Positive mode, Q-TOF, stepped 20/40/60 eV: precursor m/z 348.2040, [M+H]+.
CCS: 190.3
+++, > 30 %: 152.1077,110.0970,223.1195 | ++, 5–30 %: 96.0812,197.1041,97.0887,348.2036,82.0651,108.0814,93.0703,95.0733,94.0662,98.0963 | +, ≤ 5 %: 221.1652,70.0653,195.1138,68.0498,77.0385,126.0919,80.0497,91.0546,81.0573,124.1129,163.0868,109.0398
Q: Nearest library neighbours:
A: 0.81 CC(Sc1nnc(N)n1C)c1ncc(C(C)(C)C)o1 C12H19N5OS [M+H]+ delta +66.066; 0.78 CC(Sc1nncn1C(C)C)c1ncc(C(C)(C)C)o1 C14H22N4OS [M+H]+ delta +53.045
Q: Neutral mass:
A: 347.1957
Q: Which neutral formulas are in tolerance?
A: C12H28F3N5OS (+0.2 ppm), C17H25N5O3 (+2.8 ppm), C17H25F4N3 (-5.0 ppm), C14H27ClFN7 (-9.6 ppm), C15H24F3N5O (+9.9 ppm); 24 CHNOPSFCl formulas within 10 ppm
Q: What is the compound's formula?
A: C17H25N5O3
Q: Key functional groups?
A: ester; methoxy; tertiary amine; pyrrolidine
Q: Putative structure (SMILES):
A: COC(=O)c1cn(C2CCN(C(C)c3ncc(C(C)(C)C)o3)C2)nn1
